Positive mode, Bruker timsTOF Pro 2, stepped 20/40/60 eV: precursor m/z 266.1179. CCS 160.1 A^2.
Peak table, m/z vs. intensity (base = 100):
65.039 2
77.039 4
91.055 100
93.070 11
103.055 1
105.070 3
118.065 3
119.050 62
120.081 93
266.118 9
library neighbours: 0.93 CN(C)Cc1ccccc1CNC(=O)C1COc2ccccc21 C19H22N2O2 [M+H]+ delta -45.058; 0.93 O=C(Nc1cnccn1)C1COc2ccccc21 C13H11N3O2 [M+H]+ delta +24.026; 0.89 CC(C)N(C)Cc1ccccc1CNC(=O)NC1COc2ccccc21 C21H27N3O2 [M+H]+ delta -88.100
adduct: [M+H-H2O]+
formula: C17H17NO3
precursor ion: C17H16NO2+
smiles: O=C(NCc1ccccc1CO)C1COc2ccccc21
